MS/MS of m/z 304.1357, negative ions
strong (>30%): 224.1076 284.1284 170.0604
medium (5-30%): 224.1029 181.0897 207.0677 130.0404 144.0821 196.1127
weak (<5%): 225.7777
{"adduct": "[M-H]-", "neutral_mass": "305.1427", "formula": "C17H20FNO3", "precursor_ion": "C17H19FNO3-", "smiles": "CCc1ccc2occ(C(=O)NC3(CF)CCOCC3)c2c1", "name": "5-ethyl-N-[4-(fluoromethyl)oxan-4-yl]-1-benzofuran-3-carboxamide", "instrument": "Bruker timsTOF Pro 2", "collision_energy": "40 eV", "ccs": "186.5"}
